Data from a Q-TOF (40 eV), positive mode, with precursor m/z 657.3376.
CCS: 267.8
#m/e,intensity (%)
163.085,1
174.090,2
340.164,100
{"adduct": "[2M+Na]+", "formula": "C17H23N3O3", "fragments": "340.164 C17H23N3NaO3+", "smiles": "C(=O)(Nc1cc(C(C)(C)C)on1)NC(CO)Cc1ccccc1"}
